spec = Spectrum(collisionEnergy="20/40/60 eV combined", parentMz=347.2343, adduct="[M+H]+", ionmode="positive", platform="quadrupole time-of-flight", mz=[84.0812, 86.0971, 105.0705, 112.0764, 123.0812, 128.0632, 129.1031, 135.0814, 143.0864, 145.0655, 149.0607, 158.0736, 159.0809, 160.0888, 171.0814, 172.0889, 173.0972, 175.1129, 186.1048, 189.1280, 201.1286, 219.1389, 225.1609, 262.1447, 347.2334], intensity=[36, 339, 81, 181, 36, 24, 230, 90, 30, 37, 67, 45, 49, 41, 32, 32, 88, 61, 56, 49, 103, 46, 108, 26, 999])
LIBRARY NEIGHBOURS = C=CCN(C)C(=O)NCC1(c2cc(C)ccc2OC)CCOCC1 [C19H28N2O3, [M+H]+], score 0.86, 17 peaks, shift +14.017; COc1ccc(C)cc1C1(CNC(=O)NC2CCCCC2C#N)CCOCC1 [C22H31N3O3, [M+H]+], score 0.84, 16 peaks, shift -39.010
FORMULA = C20H30N2O3
FRAGMENTS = 225.1609 C12H21N2O2+, 201.1286 C14H17O+, 173.0972 C12H13O+, 135.0814 C9H11O+, 129.1031 C6H13N2O+, 112.0764 C6H10NO+, 105.0705 C8H9+, 86.0971 C5H12N+
SMILES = C=C(C)CN(C)C(=O)NCC1(c2cc(C)ccc2OC)CCOCC1
